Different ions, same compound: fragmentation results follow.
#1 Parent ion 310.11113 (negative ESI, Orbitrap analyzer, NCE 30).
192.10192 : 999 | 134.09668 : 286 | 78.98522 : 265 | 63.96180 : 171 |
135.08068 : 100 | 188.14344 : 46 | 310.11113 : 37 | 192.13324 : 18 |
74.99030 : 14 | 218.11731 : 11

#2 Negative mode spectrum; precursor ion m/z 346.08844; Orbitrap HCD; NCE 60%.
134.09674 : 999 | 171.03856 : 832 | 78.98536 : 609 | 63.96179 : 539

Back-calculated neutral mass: 311.1184 from 310.11113 as [M-H]-, 311.1190 from 346.08844 as [M+Cl]-.
Which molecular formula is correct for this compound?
C15H21NO4S
Fragment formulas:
from the [M-H]- precursor, 192.10192 C11H14NO2-, 135.08068 C9H11O-, 134.09668 C9H12N-, 78.98522 CH3O2S-, 63.96180 O2S-
Give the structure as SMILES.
CC(C)c1ccc(OCC(=O)NC2CCS(=O)(=O)C2)cc1
